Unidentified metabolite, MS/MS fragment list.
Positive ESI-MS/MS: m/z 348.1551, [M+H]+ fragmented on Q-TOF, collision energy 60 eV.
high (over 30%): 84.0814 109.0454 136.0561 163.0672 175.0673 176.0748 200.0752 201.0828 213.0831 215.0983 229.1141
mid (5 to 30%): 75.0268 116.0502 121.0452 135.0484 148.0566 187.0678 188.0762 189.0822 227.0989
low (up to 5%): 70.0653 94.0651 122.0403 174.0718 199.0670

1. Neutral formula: C18H22FN3OS
2. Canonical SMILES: c1(F)cccc(-c2cnc(C3CCCCN3C(=O)C(C)SC)[nH]2)c1
